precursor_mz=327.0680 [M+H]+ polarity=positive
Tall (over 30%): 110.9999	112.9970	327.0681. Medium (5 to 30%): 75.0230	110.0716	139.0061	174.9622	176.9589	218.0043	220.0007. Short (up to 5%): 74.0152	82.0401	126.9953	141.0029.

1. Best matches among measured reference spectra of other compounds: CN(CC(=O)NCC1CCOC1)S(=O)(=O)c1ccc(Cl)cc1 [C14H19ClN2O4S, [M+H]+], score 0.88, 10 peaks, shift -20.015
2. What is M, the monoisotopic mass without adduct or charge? 326.0604
3. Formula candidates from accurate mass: C13H15ClN4O2S (+0.9 ppm), C18H14O4S (-1.7 ppm), C12H13F3O7 (-1.9 ppm), C11H6N10O3 (-5.2 ppm); 99 CHNOPSFCl formulas within 10 ppm
4. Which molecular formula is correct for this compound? C13H15ClN4O2S
5. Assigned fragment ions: 218.0043 C8H9ClNO2S+; 174.9622 C6H4ClO2S+; 110.9999 C6H4Cl+; 110.0716 C5H8N3+; 75.0230 C6H3+; 74.0152 C6H2+
6. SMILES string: O=S(=O)(NCCn1cnnc1C1CC1)c1ccccc1Cl
7. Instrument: Bruker timsTOF Pro 2
8. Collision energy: stepped 20/40/60 eV
9. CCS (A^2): 168.2
